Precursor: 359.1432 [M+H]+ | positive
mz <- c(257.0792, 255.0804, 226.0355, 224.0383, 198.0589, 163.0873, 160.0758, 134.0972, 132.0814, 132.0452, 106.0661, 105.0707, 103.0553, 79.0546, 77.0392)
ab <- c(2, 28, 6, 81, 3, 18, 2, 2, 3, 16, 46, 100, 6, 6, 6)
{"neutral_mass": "358.1351", "candidate_formulas": "C13H28Cl2N4OS (-0.5 ppm), C19H22N2O3S (+2.3 ppm), C13H25Cl2FN4O2 (+5.8 ppm), C13H27ClN2O5S (+8.4 ppm); 90 CHNOPSFCl formulas within 10 ppm", "formula": "C19H22N2O3S", "groups": "amide, aniline nitrogen, sulfonamide, benzene ring", "smiles": "O=S1(=O)CCCN1c1ccc(C(=O)N(C)C(C)c2ccccc2)cc1", "instrument": "Bruker timsTOF Pro 2", "collision_energy": "40 eV", "ccs": "189.7"}
